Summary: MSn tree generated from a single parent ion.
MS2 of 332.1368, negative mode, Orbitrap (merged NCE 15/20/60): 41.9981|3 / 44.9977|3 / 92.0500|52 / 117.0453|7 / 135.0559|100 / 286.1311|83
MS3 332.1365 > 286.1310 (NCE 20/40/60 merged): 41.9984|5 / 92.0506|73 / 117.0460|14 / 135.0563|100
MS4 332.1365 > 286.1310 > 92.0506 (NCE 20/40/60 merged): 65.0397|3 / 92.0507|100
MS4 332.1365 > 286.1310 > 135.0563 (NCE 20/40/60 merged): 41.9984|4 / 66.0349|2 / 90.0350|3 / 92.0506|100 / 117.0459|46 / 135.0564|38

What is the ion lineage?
C15H18N5O4- -(CH2O2)-> C14H16N5O2- -(C8H10N4O2)-> C6H6N-
C15H18N5O4- -(CH2O2)-> C14H16N5O2- -(C7H9N3O)-> C7H7N2O-
adduct: [M+HCOO]-
formula: C14H17N5O2
smiles: Cc1cc(CNC(=O)Nc2ccc(C(N)=O)cc2)n(C)n1
